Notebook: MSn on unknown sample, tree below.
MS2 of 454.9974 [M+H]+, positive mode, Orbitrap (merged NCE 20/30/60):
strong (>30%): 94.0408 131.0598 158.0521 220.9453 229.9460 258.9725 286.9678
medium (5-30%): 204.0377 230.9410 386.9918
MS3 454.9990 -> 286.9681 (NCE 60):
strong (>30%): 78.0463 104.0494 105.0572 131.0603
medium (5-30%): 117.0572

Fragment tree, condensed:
C14H12F4IN4O+ -(C5H4F4N2)-> C9H8IN2O+
formula	C14H11F4IN4O
smiles	O=C(Cn1nc(C(F)F)cc1C(F)F)NN=Cc1cccc(I)c1
